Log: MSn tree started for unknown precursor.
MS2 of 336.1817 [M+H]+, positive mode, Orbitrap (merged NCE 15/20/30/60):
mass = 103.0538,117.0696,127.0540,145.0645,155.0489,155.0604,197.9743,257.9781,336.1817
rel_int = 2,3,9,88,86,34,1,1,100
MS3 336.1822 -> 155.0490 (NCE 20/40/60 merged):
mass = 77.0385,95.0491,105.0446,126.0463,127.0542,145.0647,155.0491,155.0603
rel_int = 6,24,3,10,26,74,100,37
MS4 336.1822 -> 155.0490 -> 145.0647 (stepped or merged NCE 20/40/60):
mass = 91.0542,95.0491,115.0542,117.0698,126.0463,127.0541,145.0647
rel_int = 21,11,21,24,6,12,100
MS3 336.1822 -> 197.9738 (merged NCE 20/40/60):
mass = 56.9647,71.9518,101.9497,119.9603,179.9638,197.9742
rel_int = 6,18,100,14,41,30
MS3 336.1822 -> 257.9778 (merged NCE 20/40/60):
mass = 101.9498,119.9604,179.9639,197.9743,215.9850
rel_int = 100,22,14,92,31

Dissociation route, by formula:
C19H22N5O+ -(C8H15N5)-> C11H7O+
{"formula": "C19H21N5O", "smiles": "Cc1nnc(N2CCN(C(=O)c3cccc4ccccc34)CC2)n1C"}
